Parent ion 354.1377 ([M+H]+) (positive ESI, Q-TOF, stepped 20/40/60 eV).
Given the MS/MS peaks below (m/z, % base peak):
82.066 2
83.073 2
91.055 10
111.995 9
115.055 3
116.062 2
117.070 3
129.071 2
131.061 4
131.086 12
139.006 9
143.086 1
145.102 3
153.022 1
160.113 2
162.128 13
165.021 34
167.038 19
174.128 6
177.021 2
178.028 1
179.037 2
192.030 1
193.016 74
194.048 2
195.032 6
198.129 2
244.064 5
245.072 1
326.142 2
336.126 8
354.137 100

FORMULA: C20H20ClN3O
SMILES: O=c1cc(CN2CCC(Cc3ccccc3)C2)nc2ccc(Cl)cn12
